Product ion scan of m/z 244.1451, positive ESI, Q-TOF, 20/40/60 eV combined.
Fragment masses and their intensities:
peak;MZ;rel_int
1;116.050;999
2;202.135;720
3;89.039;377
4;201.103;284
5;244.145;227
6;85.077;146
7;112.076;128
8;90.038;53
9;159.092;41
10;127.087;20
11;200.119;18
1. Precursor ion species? [M+H]+
2. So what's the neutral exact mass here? 243.1372
3. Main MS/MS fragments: 202.135 C12H16N3+; 201.103 C12H13N2O+; 116.050 C8H6N+; 89.039 C7H5+; 85.077 C4H9N2+
4. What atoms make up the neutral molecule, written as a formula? C14H17N3O
5. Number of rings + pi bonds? 8
6. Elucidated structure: C1CN(C(C)=O)CCN1Cc1cccc(C#N)c1
7. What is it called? 3-[(4-acetylpiperazin-1-yl)methyl]benzonitrile
